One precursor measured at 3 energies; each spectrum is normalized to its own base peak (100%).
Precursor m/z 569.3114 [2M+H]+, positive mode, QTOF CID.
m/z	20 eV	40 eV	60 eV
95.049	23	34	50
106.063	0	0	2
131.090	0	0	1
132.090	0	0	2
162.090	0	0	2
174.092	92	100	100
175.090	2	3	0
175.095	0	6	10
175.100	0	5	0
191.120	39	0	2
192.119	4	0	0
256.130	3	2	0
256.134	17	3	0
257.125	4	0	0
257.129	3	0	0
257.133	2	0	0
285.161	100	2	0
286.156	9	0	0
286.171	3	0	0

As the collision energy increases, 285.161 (C17H21N2O2+) gives way to 174.092 (C11H12NO+) as the dominant ion.
Fragments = 285.161 C17H21N2O2+, 256.134 C16H18NO2+, 174.092 C11H12NO+, 95.049 C6H7O+
Formula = C17H20N2O2
Smiles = Cc1ccc(CNCc2ccc(N3CCCC3=O)cc2)o1
